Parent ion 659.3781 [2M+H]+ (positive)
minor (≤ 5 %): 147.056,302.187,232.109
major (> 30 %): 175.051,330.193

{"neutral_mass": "329.1852", "formula": "C17H23N5O2", "smiles": "n1ncn(-c2cc(C(=O)N(C3CC3)C(C)C(C)C)ccc2OC)n1", "instrument": "Bruker timsTOF Pro 2", "collision_energy": "stepped 20/40/60 eV", "ccs": "252.9"}
